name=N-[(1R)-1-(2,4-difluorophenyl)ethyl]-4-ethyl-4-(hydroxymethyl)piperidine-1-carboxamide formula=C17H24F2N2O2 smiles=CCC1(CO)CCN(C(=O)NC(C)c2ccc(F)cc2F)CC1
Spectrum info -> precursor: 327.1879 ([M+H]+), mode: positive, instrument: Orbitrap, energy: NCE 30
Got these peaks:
84.0805:2
91.0539:6
126.1273:14
141.0507:12
144.1379:100
170.1175:11
187.1439:3
191.1288:11
207.1598:3
327.1855:6
